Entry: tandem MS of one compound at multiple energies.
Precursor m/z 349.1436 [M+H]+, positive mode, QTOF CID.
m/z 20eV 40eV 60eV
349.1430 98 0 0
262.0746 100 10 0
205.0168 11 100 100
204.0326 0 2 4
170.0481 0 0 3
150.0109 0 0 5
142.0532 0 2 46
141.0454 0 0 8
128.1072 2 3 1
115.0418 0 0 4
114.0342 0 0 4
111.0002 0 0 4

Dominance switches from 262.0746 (C13H13ClN3O+) to 205.0168 (C10H6ClN2O+) across the collision energy range.
formula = C17H21ClN4O2
smiles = CC(CNC(=O)c1ccn(-c2ccccc2Cl)n1)N1CCOCC1
